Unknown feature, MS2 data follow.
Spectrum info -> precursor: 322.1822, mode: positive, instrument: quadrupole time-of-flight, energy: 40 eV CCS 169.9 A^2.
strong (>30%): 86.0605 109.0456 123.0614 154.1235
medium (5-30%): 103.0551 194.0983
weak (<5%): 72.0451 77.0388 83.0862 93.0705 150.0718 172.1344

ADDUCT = [M+H]+
NEUTRAL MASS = 321.1740
FRAGMENTS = 194.0983 C11H13FNO+; 172.1344 C9H18NO2+; 154.1235 C9H16NO+; 123.0614 C8H8F+; 109.0456 C7H6F+; 86.0605 C4H8NO+; 72.0451 C3H6NO+
DIAGNOSTIC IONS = 109.0456 = fluorobenzyl, 77.0388 = phenyl
FORMULA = C18H24FNO3
SMILES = O=C(CCc1ccc(F)cc1)N1CCOCC1C1CCCC1O
